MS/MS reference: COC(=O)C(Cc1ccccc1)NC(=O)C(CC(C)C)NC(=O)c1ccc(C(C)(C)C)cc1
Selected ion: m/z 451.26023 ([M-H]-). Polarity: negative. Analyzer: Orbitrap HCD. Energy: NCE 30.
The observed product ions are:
41.99795|4, 52.01856|3, 91.05437|3, 116.04972|6, 118.06545|2, 123.09162|3, 149.05963|4, 174.05470|16, 176.10662|100, 198.12701|4, 242.11687|30, 244.16870|6, 289.19028|27, 375.24173|28, 419.23245|3
